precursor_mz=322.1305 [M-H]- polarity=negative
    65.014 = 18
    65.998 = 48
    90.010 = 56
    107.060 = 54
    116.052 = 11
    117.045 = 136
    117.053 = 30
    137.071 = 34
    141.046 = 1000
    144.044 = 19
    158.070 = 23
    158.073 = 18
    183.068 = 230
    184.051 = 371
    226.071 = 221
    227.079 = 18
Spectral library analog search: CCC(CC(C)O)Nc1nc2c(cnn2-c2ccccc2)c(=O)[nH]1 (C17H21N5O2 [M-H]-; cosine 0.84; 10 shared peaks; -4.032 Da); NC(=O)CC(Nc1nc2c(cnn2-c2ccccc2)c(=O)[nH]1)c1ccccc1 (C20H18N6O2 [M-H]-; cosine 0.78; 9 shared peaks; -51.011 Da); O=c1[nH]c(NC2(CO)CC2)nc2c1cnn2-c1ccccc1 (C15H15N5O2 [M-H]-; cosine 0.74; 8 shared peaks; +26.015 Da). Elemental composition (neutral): C17H17N5O2. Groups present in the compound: alcohol, benzene ring, pyrazole, pyrimidine. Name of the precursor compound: 6-{[(1S,4R)-4-(hydroxymethyl)cyclopent-2-en-1-yl]amino}-1-phenyl-1H,4H,5H-pyrazolo[3,4-d]pyrimidin-4-one. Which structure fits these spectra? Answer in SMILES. O=c1[nH]c(NC2C=CC(CO)C2)nc2c1cnn2-c1ccccc1. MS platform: Bruker timsTOF Pro 2. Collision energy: 60 eV. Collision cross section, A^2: 177.2.
